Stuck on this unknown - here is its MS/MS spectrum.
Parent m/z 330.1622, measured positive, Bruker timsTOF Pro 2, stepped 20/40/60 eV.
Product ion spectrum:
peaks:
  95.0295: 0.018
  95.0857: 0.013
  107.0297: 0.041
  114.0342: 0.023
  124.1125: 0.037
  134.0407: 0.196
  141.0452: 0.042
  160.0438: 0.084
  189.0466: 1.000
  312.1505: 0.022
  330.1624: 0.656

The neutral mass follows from [M+H]+ as 330.1622 - 1.0073 = 329.1549 Da.
Formula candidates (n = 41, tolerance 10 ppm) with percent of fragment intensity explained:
C18H20FN3O2 +2.9 ppm, 99%
C8H18F3N9O2 +4.2 ppm, 71%
C13H21ClFN7 +5.5 ppm, 88%
C13H23N5O3S +8.4 ppm, 73%
The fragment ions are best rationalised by C18H20FN3O2 (delta +2.9 ppm, RDBE 10).
Breaking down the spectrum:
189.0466 C10H6FN2O+, loss of C8H15NO
160.0438 C9H5FN2+, loss of C9H16NO2
141.0452 C9H5N2+, loss of C9H16FNO2
124.1125 C8H14N+, loss of C10H7FN2O2
Taken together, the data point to rac-[(3aR,6aR)-2-[1-(3-fluorophenyl)-1H-pyrazole-3-carbonyl]-octahydrocyclopenta[c]pyrrol-3a-yl]methanol (C18H20FN3O2; O=C(c1ccn(-c2cccc(F)c2)n1)N1CC2CCCC2(CO)C1).
